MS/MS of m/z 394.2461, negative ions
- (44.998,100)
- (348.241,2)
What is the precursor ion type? [M+HCOO]-
Neutral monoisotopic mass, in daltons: 349.2478
Composition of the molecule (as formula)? C18H31N5O2
What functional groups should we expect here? amide, tertiary amine, morpholine, pyrazole
Structure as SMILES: CC1Nc2ccnn2C(C)C1CCC(=O)NCC(C)N1CCOCC1
Instrument: Orbitrap ID-X
Collision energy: 20% (normalized)
